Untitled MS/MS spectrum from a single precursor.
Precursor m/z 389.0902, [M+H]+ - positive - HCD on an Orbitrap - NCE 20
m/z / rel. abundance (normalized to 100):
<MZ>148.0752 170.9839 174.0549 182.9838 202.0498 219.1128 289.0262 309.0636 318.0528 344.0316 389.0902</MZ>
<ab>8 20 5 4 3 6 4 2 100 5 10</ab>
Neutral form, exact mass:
388.0826
Ion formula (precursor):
C19H18ClN2O5+
What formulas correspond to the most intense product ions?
344.0316 C17H11ClNO5+; 318.0528 C16H13ClNO4+; 219.1128 C12H15N2O2+; 202.0498 C11H8NO3+; 174.0549 C10H8NO2+; 148.0752 C9H10NO+
Which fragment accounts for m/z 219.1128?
C12H15N2O2+
Which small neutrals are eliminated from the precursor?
C2H7N (dimethylamine or ethylamine) to 344.0316
Assigned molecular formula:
C19H17ClN2O5
Number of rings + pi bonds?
12
Likely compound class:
Benzenediols
Notes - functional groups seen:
amide, phenol, methoxy, benzene ring, aryl chloride
Structure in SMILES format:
CCNC(=O)c1noc(-c2cc(Cl)c(O)cc2O)c1-c1ccc(OC)cc1
